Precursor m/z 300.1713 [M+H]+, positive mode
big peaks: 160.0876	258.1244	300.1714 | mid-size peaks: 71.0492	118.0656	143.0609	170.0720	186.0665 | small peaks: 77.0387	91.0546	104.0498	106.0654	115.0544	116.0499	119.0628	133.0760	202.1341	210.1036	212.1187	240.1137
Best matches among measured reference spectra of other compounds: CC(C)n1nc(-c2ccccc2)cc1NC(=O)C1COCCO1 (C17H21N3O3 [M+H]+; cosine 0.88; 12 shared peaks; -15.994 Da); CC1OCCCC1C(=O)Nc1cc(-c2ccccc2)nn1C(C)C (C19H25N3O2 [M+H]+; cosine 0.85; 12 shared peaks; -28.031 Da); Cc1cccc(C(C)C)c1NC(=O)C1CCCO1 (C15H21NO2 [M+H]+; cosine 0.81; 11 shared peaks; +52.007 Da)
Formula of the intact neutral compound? C17H21N3O2
Give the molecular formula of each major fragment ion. 258.1244 C14H16N3O2+, 186.0665 C10H8N3O+, 160.0876 C9H10N3+, 143.0609 C9H7N2+, 71.0492 C4H7O+
Annotated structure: CC(C)n1nc(-c2ccccc2)cc1NC(=O)C1CCCO1
Which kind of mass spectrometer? Bruker timsTOF Pro 2
Collision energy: stepped 20/40/60 eV
CCS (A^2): 176.4
